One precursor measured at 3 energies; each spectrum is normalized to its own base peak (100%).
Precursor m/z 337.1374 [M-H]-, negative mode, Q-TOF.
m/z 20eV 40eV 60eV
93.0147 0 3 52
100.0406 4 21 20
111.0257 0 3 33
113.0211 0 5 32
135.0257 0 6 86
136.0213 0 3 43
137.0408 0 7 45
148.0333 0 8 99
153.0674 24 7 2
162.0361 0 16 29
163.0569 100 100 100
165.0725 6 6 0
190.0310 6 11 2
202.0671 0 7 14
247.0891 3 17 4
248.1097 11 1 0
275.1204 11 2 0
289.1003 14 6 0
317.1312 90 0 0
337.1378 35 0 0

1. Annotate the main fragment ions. 317.1312 C17H18FN2O3-; 289.1003 C15H14FN2O3-; 275.1204 C15H16FN2O2-; 248.1097 C14H15FNO2-; 247.0891 C13H12FN2O2-; 202.0671 C12H9FNO-; 162.0361 C9H5FNO-; 153.0674 C7H9N2O2-
2. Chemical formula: C17H20F2N2O3
3. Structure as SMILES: CC(=O)N1CC(O)CC1C(=O)NC1(c2ccc(F)cc2F)CCC1
